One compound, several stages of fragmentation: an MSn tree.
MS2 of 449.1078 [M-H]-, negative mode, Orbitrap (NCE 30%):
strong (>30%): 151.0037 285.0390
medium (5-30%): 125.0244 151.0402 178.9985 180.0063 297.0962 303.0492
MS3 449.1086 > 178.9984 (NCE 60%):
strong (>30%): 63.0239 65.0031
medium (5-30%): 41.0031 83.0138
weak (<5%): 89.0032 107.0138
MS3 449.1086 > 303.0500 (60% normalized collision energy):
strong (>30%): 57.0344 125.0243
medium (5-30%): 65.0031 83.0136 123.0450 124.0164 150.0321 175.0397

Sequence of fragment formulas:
C21H21O11- -(C13H18O6)-> C8H3O5-
C21H21O11- -(C6H10O4)-> C15H11O7-
FORMULA: C21H22O11
CLASS: Flavonoid glycosides
SMILES: CC1OC(OC2C(=O)c3c(O)cc(O)cc3OC2c2ccc(O)c(O)c2)C(O)C(O)C1O
NAME: Astilbin
